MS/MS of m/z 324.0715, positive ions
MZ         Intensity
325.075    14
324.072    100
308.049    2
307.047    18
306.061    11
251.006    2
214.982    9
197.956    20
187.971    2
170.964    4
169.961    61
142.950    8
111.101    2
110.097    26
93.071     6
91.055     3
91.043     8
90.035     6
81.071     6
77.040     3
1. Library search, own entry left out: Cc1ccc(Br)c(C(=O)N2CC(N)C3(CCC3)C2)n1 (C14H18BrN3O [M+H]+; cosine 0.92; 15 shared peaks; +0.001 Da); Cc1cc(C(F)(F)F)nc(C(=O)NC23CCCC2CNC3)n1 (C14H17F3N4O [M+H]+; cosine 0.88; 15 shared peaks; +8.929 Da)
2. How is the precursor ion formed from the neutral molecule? [M+H]+
3. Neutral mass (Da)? 323.0633
4. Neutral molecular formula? C14H18BrN3O
5. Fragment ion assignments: 197.956 C7H5BrNO+; 169.961 C6H5BrN+; 110.097 C7H12N+
6. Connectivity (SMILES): Cc1ccc(Br)c(C(=O)N2CC3CCCC3(N)C2)n1
7. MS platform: Bruker timsTOF Pro 2
8. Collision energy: stepped 20/40/60 eV
9. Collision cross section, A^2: 163.4
